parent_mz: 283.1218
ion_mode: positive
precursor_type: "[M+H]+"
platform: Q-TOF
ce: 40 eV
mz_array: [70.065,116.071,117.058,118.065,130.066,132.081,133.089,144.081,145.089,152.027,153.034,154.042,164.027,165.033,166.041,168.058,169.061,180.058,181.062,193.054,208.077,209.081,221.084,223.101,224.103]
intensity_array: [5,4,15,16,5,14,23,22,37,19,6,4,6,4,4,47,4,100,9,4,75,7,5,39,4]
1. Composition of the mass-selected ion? C14H20ClN2O2+
2. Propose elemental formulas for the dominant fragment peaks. 223.101 C12H16ClN2+, 180.058 C10H11ClN+, 168.058 C9H11ClN+, 145.089 C10H11N+, 133.089 C9H11N+
3. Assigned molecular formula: C14H19ClN2O2
4. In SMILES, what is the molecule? Cc1ccc(Cl)cc1N1CCN(CCC(=O)O)CC1
